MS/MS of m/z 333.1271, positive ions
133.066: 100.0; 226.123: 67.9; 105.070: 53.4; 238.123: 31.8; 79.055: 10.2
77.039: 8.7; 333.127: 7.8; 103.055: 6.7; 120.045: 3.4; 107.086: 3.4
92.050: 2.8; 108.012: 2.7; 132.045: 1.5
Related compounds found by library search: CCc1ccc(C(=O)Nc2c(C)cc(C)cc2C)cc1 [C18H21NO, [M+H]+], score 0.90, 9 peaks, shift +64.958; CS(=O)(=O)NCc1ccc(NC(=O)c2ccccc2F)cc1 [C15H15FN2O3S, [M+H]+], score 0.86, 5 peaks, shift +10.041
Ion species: [M+H]+
Molecule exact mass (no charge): 332.1195
Possible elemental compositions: C17H20N2O3S (+1.1 ppm), C11H25ClN2O5S (+7.7 ppm), C14H21ClF4O2 (+9.6 ppm); 72 CHNOPSFCl formulas within 10 ppm
What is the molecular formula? C17H20N2O3S
Substructure-indicative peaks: 77.039 = phenyl
Structure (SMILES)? c1cc(NC(=O)c2cc(C)cc(C)c2)ccc1CNS(C)(=O)=O
Instrument: Bruker timsTOF Pro 2
Energy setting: stepped 20/40/60 eV
CCS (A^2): 185.7
